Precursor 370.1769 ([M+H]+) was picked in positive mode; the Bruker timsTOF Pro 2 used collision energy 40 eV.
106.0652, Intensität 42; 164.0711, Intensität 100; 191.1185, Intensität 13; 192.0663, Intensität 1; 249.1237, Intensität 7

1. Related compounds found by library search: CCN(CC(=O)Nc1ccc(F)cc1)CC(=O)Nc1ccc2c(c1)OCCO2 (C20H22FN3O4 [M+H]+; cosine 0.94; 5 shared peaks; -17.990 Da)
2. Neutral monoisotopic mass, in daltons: 369.1689
3. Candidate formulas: C16H30F2NO2PS (-1.8 ppm), C20H23N3O4 (+2.1 ppm), C13H28FN5O2S2 (+7.5 ppm); 66 CHNOPSFCl formulas within 10 ppm
4. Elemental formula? C20H23N3O4
5. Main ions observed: 249.1237 C13H17N2O3+, 191.1185 C11H15N2O+, 164.0711 C9H10NO2+, 106.0652 C7H8N+
6. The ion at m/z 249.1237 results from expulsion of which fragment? C7H7NO
7. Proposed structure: O=C(CN(CC)CC(=O)Nc1ccc2c(c1)OCCO2)Nc1ccccc1
